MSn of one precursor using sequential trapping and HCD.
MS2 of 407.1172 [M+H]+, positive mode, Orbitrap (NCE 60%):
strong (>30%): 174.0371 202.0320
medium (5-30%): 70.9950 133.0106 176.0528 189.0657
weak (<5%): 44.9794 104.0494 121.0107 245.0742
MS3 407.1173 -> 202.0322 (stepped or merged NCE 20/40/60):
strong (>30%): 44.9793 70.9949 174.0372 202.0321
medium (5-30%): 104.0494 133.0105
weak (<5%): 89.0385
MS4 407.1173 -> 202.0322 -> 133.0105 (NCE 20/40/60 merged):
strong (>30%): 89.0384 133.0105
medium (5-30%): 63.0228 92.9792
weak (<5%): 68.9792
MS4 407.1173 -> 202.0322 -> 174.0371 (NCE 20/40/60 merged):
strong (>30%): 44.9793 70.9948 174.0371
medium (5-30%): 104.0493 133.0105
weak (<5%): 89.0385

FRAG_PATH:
C21H19N4O3S+ -(C10H11N3O2)-> C11H8NOS+ -(CO)-> C10H8NS+
Formula: C21H18N4O3S
Structure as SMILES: Cc1nc(-c2ccccc2)sc1C(=O)NCCn1nc(-c2ccco2)ccc1=O
